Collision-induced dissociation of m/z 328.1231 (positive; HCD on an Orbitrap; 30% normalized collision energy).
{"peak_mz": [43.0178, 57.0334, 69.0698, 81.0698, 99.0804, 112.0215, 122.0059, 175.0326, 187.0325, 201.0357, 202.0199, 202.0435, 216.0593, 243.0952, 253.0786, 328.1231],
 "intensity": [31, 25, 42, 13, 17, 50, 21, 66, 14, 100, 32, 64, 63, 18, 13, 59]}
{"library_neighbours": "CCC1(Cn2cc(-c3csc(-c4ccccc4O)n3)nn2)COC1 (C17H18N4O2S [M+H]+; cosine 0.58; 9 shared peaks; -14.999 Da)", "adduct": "[M+H]+", "formula": "C16H17N5OS", "fragments": "216.0593 C11H10N3S+; 202.0435 C10H8N3S+; 69.0698 C5H9+", "rdbe": "11", "smiles": "CCC1(Cn2cc(-c3csc(-c4ccccn4)n3)nn2)COC1"}
